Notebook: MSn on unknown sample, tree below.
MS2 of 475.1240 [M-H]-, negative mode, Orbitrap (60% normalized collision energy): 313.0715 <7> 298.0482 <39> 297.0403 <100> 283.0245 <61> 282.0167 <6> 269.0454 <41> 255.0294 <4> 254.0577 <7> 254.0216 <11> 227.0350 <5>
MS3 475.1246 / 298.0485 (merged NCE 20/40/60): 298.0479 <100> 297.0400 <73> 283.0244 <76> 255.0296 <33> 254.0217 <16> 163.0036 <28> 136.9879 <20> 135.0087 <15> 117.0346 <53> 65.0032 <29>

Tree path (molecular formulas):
C23H23O11-, minus C7H13O5 gives C16H10O6-
{"formula": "C23H24O11", "np_class": "Shikimates and Phenylpropanoids / Flavonoids", "smiles": "COc1ccc(-c2cc(=O)c3c(O)c(OC)c(OC4OC(CO)C(O)C(O)C4O)cc3o2)cc1", "name": "linaroside"}
